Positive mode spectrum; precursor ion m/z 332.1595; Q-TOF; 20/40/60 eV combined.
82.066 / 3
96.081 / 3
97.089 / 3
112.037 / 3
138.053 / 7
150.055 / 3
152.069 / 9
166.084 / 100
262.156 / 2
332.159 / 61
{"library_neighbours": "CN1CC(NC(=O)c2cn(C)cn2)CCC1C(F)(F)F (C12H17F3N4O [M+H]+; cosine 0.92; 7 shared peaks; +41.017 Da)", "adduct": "[M+H]+", "candidate_formulas": "C12H21F4N3O3 (+1.0 ppm), C11H26ClN3O6 (+3.7 ppm), C15H20F3N3O2 (+4.4 ppm), C14H22FN3O5 (-6.4 ppm); 44 CHNOPSFCl formulas within 10 ppm", "formula": "C15H20F3N3O2", "fragments": "166.084 C7H11F3N+; 152.069 C6H9F3N+; 138.053 C5H7F3N+", "smiles": "COc1cc(C(=O)NC2CCC(C(F)(F)F)N(C)C2)cc(C)n1"}
